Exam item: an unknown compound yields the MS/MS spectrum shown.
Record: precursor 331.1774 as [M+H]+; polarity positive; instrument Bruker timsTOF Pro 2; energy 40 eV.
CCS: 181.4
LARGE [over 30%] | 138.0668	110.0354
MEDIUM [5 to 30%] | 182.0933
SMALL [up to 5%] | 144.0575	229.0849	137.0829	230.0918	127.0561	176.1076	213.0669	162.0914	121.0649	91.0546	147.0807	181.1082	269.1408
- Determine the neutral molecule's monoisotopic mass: 330.1692
- Major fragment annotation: 182.0933 C8H12N3O2+, 138.0668 C6H8N3O+, 110.0354 C4H4N3O+
- From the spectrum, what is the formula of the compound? C17H22N4O3
- Double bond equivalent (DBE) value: 9
- Identify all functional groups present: amide; methoxy; benzene ring; morpholine
- Suggested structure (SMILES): CCn1nc(C)c(C(=O)N2CCOC(c3cccc(OC)c3)C2)n1
